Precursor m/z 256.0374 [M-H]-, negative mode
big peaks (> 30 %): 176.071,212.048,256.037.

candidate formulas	C9H8FN3O5 (-0.5 ppm), C15H6F3N (-2.2 ppm), C11H12ClNO4 (-3.1 ppm), C10H12FN3S2 (-3.9 ppm); 13 CHNOPSFCl formulas within 5 ppm
formula	C11H12ClNO4
neutral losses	CO2 (carbon dioxide) to 212.048
rdbe	6
smiles	COC(C)C(=O)Nc1ccc(Cl)c(C(=O)O)c1
instrument	Orbitrap ID-X
collision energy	NCE 20%
